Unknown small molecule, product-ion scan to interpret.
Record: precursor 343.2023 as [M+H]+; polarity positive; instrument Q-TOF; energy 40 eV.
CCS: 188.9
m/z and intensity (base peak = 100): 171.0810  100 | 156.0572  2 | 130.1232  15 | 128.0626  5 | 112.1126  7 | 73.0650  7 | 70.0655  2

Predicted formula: C20H26N2O3
SMILES: COc1ccc2cc(CNC(=O)N(CCCCO)C3CC3)ccc2c1
